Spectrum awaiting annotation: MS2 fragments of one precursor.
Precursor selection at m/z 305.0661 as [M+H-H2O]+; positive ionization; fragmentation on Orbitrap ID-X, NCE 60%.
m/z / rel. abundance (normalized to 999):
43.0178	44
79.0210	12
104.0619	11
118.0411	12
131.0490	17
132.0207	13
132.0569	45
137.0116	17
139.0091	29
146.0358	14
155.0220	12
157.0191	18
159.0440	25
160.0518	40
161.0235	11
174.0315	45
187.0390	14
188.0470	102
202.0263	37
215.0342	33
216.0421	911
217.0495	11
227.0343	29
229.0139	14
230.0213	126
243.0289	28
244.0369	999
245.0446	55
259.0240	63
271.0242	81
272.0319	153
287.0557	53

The [M+H-H2O]+ assignment implies a neutral mass of 305.0661 + 17.0033 = 322.0694 Da.
Against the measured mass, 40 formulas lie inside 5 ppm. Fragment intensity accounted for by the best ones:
C15H14O8 +1.6 ppm, 94%
C10H15ClN4O6 +4.3 ppm, 81%
C9H15N4O7P +4.8 ppm, 85%
C8H17ClF2N4O3S +4.9 ppm, 90%
The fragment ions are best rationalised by C15H14O8 (delta +1.6 ppm, RDBE 9).
Going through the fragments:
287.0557 C15H11O6+, loss of water (H2O)
272.0319 C14H8O6+, loss of CH5O
271.0242 C14H7O6+, loss of CH6O
259.0240 C13H7O6+, loss of C2H6O
245.0446 C13H9O5+, loss of C2H4O2
244.0369 C13H8O5+, loss of C2H5O2
230.0213 C12H6O5+, loss of C3H7O2
216.0421 C12H8O4+, loss of C3H5O3
188.0470 C11H8O3+, loss of C4H5O4
Interpreted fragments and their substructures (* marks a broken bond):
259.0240 *Cc1oc2cc(O)c(O)c(C(=O)OC)c2c(=O)c1C*
Our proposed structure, COC(=O)c1c(O)c(O)cc2oc3c(c(=O)c12)COC(C)(O)C3, matches the formula C15H14O8.
Chemical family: 1-benzopyrans
